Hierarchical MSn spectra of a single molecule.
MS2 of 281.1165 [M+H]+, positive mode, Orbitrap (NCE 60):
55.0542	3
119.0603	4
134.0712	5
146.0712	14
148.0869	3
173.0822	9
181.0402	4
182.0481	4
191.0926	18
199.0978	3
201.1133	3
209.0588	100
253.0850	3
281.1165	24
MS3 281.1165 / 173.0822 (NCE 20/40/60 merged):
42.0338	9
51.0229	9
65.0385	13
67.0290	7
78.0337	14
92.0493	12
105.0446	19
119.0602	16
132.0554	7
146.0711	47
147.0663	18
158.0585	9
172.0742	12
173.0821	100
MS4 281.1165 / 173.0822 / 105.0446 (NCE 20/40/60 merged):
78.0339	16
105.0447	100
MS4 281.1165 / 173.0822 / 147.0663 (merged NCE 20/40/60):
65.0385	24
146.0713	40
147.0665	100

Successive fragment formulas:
C13H18ClN4O+, minus C4H9ClO gives C9H9N4+, minus C2H2 gives C7H7N4+
Q: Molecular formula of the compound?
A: C13H17ClN4O
Q: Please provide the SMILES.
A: Cc1nn(C)c2nc(N3CCC(O)CC3)cc(Cl)c12
